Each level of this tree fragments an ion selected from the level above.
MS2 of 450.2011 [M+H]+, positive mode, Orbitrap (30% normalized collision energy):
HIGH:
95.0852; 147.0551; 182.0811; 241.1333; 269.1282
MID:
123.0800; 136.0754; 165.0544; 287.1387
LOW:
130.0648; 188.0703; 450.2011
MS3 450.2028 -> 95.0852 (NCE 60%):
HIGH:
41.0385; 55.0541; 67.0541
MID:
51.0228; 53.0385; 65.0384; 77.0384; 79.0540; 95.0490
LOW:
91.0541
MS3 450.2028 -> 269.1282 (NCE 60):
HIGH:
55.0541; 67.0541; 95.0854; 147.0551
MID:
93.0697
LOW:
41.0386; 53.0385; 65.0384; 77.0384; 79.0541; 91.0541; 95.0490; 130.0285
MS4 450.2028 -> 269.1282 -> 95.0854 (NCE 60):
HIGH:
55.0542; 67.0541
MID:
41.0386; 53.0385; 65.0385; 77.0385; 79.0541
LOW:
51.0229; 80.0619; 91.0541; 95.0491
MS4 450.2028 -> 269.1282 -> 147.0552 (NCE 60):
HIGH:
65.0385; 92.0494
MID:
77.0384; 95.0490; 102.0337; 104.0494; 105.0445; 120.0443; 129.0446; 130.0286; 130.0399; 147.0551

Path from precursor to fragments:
C25H28N3O5+ -(C18H17N3O5)-> C7H11+
C25H28N3O5+ -(C9H11NO3)-> C16H17N2O2+ -(C9H6N2O2)-> C7H11+
C25H28N3O5+ -(C9H11NO3)-> C16H17N2O2+ -(C8H10O)-> C8H7N2O+
Formula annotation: C25H27N3O5. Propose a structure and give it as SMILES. O=C(NC(Cc1ccc(O)cc1)C(=O)O)C1CCC(Cn2cnc3ccccc3c2=O)CC1.
